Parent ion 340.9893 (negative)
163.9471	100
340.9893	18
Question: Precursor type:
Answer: [M-H]-
Question: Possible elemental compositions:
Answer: C17H8Cl2N2O2 (+0.9 ppm), C7H6Cl2F2N8O2 (+2.0 ppm), C14H9Cl2FN2O3 (-2.5 ppm); 66 CHNOPSFCl formulas within 5 ppm
Question: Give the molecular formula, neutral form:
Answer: C14H9Cl2FN2O3
Question: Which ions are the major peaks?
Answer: 163.9471 C5HCl2FN-
Question: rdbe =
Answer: 10
Question: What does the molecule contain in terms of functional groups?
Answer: ester, amide, methoxy, benzene ring, pyridine, aryl fluoride, aryl chloride
Question: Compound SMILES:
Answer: COC(=O)c1cccc(NC(=O)c2cc(F)c(Cl)nc2Cl)c1
Question: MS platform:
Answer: Orbitrap ID-X
Question: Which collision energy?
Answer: stepped or merged NCE 20/30/60
